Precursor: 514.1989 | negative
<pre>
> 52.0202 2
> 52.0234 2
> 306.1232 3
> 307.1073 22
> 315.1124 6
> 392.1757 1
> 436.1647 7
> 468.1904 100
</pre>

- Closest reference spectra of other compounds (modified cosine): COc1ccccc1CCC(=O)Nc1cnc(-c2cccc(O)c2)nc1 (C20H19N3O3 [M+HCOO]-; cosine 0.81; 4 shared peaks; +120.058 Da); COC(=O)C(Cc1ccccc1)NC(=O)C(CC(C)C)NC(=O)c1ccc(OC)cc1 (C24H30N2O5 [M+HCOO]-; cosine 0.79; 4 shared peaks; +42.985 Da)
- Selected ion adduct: [M+HCOO]-
- Mass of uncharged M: 469.2002
- Identify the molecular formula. C28H27N3O4
- Main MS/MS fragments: 436.1647 C27H22N3O3-, 315.1124 C20H15N2O2-, 307.1073 C18H15N2O3-
- What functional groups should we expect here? ester, amide, methoxy, benzene ring, indole
- Enter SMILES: COC(=O)C(Cc1ccccc1)NC(=O)C(Cc1c[nH]c2ccccc12)NC(=O)c1ccccc1
- Instrument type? Orbitrap ID-X
- Energy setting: NCE 20%
